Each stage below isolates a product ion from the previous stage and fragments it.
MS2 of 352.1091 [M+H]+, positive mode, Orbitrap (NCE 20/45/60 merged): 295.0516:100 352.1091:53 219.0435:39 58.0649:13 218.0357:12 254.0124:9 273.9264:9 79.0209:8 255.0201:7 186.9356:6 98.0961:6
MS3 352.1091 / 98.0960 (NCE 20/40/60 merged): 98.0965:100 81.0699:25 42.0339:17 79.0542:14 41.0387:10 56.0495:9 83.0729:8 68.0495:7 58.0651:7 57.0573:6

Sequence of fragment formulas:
C16H20Cl2N5+, minus C10H8Cl2N4 gives C6H12N+
{"formula": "C16H19Cl2N5", "smiles": "N1C(C)CN(c2ncc(-c3cccc(Cl)c3Cl)c(N)n2)CC1C"}
